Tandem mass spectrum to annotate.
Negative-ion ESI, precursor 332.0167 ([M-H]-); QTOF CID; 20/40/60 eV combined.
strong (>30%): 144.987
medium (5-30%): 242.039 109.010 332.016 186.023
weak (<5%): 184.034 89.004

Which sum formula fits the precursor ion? C13H12ClFNO4S-
Predicted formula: C13H13ClFNO4S
Rings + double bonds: 7
Does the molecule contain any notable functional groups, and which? carboxylic acid; amide; thioether; benzene ring; aryl fluoride; aryl chloride
Identify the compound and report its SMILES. O=C(COc1ccc(F)cc1Cl)NC1(C(=O)O)CCSC1
